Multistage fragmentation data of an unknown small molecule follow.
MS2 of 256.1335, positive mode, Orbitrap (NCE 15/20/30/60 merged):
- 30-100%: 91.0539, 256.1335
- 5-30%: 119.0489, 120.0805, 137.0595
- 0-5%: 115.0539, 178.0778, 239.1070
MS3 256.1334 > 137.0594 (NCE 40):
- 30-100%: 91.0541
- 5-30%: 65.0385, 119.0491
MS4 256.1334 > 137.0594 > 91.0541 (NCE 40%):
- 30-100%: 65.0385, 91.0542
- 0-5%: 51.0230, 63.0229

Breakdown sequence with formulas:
C16H18NO2+ -(C8H9N)-> C8H9O2+ -(CH2O2)-> C7H7+
1. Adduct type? [M+H]+
2. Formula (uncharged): C16H17NO2
3. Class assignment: Benzazepines
4. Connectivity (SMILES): Oc1cc2c(cc1O)C(c1ccccc1)CNCC2
